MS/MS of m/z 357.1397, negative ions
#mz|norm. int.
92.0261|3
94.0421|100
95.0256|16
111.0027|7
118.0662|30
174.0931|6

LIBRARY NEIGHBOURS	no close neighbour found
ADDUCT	[M-H]-
NEUTRAL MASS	358.1463
CANDIDATE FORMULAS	C18H22N4O2S (+1.8 ppm), C15H26N4O2S2 (-7.7 ppm), C18H19FN4O3 (+8.0 ppm), C10H20F6N4O3 (+8.4 ppm), C15H24Cl2N6 (+8.4 ppm); 78 CHNOPSFCl formulas within 10 ppm
FORMULA	C18H22N4O2S
SMILES	CCC(=O)Nc1ccc(C(C)NC(=O)C(C)Sc2ncccn2)cc1
INSTRUMENT	Bruker timsTOF Pro 2
COLLISION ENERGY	60 eV
CCS	181.3
